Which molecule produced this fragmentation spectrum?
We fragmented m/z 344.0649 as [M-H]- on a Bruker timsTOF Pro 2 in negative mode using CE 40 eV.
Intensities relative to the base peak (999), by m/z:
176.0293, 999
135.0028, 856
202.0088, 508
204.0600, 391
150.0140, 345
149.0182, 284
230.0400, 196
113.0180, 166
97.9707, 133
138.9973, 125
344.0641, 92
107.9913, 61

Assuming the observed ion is [M-H]-, M is 344.0649 + 1.0073 = 345.0722 Da.
Only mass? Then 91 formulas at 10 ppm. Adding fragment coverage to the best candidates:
C9H14F3N5O4S +0.9 ppm, 100%
C15H15N5OS2 +1.1 ppm, 100%
C12H16FN5O2S2 -2.2 ppm, 100%
C13H20N3O2PS2 -3.7 ppm, 100%
Coverage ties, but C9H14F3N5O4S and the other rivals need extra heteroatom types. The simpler C15H15N5OS2 is right (+1.1 ppm; RDBE 11).
Main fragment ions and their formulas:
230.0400 C11H8N3OS-, loss of C4H6N2S
204.0600 C10H10N3S-, loss of C5H4N2OS
202.0088 C9H4N3OS-, loss of C6H10N2S
176.0293 C8H6N3S-, loss of C7H8N2OS
150.0140 C6H4N3S-, loss of C9H10N2OS
149.0182 C7H5N2S-, loss of C8H9N3OS
135.0028 C6H3N2S-, loss of C9H11N3OS
Each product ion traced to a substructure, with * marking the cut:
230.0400 *C(=O)C1CCCN1c1ncnc2sccc12
204.0600 *C1CCCN1c1ncnc2sccc12
176.0293 *CCN(*)c1ncnc2sccc12
150.0140 *N(*)c1ncnc2sccc12
Which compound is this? N-(3-methyl-1,2-thiazol-4-yl)-1-{thieno[2,3-d]pyrimidin-4-yl}pyrrolidine-2-carboxamide, C15H15N5OS2, SMILES c1(C)nscc1NC(=O)C1CCCN1c1ncnc2sccc12.
Spatial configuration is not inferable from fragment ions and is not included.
